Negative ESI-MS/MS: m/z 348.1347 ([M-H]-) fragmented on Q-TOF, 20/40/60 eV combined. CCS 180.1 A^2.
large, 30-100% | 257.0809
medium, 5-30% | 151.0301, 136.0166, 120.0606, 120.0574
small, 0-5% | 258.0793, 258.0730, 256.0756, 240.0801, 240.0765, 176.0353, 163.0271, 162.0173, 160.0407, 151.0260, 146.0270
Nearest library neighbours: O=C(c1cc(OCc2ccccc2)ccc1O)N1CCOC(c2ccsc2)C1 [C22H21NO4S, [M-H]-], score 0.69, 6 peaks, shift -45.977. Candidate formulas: C20H19N3O3 (-1.9 ppm), C13H19N9OS (-3.9 ppm), C13H25ClN5O2P (-4.2 ppm), C8H16F5N9O (+6.2 ppm); 66 CHNOPSFCl formulas within 10 ppm. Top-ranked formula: C20H19N3O3. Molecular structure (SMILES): O=C(c1cc(OCc2ccccc2)ccc1O)N1CCc2[nH]ncc2C1.
